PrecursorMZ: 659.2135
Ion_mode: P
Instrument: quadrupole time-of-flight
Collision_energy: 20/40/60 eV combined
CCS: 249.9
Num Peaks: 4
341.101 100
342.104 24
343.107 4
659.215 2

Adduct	[2M+Na]+
Formula	C18H14N4O2
Fragments	341.101 C18H14N4NaO2+
